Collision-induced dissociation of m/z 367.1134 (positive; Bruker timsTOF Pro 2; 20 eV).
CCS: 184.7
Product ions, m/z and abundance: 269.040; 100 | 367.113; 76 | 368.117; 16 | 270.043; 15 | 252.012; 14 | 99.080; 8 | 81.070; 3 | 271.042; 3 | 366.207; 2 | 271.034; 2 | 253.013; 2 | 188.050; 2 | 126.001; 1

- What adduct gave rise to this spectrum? [M+H]+
- Chemical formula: C17H19FN2O4S
- Main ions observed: 269.040 C11H10FN2O3S+, 252.012 C11H7FNO3S+, 99.080 C6H11O+
- Tentative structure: CC1(NS(=O)(=O)c2cccnc2Oc2ccc(F)cc2)CCOCC1
